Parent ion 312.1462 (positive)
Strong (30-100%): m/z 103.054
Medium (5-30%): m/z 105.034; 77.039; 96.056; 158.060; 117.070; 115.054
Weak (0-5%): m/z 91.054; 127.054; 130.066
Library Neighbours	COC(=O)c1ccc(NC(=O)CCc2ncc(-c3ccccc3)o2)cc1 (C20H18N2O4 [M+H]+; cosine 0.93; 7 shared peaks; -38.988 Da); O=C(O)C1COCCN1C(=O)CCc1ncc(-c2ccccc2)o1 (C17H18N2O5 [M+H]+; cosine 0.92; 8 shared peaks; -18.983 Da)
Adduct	[M+H]+
Formula	C16H17N5O2
Fragments	158.060 C10H8NO+; 96.056 C4H6N3+; 77.039 C6H5+
Diagnostic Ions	77.039 = phenyl
Rdbe	11
Smiles	CC(NC(=O)CCc1ncc(-c2ccccc2)o1)c1nc[nH]n1
Instrument	Bruker timsTOF Pro 2
Collision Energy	60 eV
Ccs	179.6
